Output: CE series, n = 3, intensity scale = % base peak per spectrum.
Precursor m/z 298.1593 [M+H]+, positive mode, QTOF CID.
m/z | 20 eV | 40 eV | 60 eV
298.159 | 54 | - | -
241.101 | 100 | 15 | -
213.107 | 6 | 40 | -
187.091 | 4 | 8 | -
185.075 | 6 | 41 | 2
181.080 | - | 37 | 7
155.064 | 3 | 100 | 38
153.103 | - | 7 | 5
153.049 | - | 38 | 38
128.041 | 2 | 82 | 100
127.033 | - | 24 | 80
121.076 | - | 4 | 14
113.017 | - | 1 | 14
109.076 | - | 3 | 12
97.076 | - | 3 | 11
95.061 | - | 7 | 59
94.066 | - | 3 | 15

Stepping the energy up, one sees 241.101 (C11H17N2O2S+) lose its lead to 128.041 (C5H8N2S+).
1. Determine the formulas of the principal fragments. 241.101 C11H17N2O2S+; 213.107 C10H17N2OS+; 185.075 C8H13N2OS+; 181.080 C9H13N2S+; 155.064 C7H11N2S+; 153.049 C7H9N2S+; 128.041 C5H8N2S+; 127.033 C5H7N2S+
2. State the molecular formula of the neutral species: C14H23N3O2S
3. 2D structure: COCCn1c(SC(C)C(=O)NC2CC2)nc(C)c1C
